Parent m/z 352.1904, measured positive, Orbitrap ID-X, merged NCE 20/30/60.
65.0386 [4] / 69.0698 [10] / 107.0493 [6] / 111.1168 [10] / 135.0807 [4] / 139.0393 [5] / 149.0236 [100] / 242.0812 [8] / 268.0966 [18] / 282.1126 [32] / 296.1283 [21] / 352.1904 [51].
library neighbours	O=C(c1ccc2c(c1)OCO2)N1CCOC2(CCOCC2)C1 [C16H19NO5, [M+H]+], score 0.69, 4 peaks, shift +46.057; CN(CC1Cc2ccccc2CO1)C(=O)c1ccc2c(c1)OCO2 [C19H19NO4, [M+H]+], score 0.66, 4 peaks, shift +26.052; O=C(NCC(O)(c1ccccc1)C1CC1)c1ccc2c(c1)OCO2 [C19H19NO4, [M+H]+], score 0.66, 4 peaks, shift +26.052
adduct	[M+H]+
formula	C22H25NO3
class	Benzenoids > Tetralins
groups	carboxylic acid; amide; benzene ring
name	Tamibarotene
smiles	CC1(C)CCC(C)(C)c2cc(NC(=O)c3ccc(C(=O)O)cc3)ccc21
